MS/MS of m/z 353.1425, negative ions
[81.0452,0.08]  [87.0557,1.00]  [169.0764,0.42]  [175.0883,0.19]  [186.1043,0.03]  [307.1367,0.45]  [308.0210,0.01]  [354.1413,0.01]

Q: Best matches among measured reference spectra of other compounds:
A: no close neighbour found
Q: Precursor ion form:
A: [M+HCOO]-
Q: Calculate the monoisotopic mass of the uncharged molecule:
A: 308.1449
Q: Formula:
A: C15H18F2N4O
Q: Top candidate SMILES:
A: CCNC(=O)NC(Cc1nccn1C(F)F)c1ccccc1
Q: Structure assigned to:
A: 1-{2-[1-(difluoromethyl)-1H-imidazol-2-yl]-1-phenylethyl}-3-ethylurea
Q: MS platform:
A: Bruker timsTOF Pro 2
Q: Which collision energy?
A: 20/40/60 eV combined
Q: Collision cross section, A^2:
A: 177.6
